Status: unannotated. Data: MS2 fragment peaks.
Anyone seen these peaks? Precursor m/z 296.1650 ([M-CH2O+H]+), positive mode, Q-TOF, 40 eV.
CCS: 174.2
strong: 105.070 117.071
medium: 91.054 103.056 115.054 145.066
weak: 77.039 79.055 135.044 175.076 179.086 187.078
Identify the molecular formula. C20H23NO3. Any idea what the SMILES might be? Cc1cccc(C2(NC(=O)c3occ4c3CCOC4)CCCC2)c1. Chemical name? N-[1-(3-methylphenyl)cyclopentyl]-4H,6H,7H-furo[3,4-c]pyran-1-carboxamide.
